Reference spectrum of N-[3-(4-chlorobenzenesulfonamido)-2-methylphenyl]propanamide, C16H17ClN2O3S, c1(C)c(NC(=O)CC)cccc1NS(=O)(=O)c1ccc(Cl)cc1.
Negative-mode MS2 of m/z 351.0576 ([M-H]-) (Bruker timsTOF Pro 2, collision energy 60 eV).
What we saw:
           n           mz      rel_int          ion
===================================================
           1      111.001          100      C6H4Cl-
           2      121.077            7      C7H9N2-
           3      126.996            7
           4      147.056           16     C8H7N2O-
           5      159.092            6    C10H11N2-
           6      174.962           15   C6H4ClO2S-
           7      177.103            4   C10H13N2O-
Collision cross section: 180.7
